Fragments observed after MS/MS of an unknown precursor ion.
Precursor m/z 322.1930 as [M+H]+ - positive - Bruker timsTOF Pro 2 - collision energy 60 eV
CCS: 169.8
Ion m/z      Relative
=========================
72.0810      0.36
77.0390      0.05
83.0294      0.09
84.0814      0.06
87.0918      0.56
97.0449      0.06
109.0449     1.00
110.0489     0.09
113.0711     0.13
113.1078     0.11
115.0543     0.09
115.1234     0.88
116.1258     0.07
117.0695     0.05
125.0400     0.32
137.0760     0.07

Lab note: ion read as [M+H]+, so M = 322.1930 - 1.0073 = 321.1857 Da.
With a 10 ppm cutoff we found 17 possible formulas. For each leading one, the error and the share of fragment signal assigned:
C17H24FN3O2 +1.5 ppm, 98%
C10H21F2N9O +6.3 ppm, 93%
C13H20FN9 +9.8 ppm, 85%
Formula C17H24FN3O2 matches the most product ion signal (+1.5 ppm, 7 rings plus double bonds).
Key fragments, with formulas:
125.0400 C7H6FO+, loss of C10H19N3O
115.1234 C6H15N2+, loss of C11H10FNO2
115.0543 C9H7+, loss of C8H18FN3O2
113.1078 C6H13N2+, loss of C11H12FNO2
113.0711 C5H9N2O+, loss of C12H16FNO
109.0449 C7H6F+, loss of C10H19N3O2; fluorobenzyl
87.0918 C4H11N2+, loss of C13H14FNO2
83.0294 C5H4F+, loss of C12H21N3O2
72.0810 C4H10N+, loss of C13H15FN2O2
Rough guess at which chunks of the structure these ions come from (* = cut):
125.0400 *COc1ccc(F)cc1*
115.1234 *N1CCCN(C)CC1
113.1078 *N1CCCN(C)CC1
All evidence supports C17H24FN3O2 with the connectivity CN1CCCN(C(=O)NC2CCCOc3ccc(F)cc32)CC1.
Be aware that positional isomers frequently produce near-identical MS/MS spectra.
